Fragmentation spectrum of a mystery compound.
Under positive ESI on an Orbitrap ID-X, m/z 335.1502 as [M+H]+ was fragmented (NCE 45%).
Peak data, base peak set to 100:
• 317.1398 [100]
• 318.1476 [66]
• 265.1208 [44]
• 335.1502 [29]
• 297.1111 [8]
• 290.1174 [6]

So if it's [M+H]+, the molecule itself is 335.1502 - 1.0073 = 334.1429 Da.
Got 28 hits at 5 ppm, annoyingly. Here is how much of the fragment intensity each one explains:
C19H18N4O2 -0.2 ppm, 96%
C11H19F5N4O2 +0.3 ppm, 96%
C10H20FN8O2P -0.5 ppm, 96%
C9H16F2N10O2 +1.0 ppm, 96%
C11H22N6O4S +1.8 ppm, 96%
Result: C19H18N4O2 (-0.2 ppm, RDBE 13). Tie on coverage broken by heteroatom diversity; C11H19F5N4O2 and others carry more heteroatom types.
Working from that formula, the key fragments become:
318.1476 C19H18N4O+, loss of HO
317.1398 C19H17N4O+, loss of water (H2O)
What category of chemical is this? Benzenoids > Indanes
In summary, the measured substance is n1c(-c2ccncc2)c(-c2ccc3c(c2)CCC3=NO)cn1CCO, of composition C19H18N4O2.
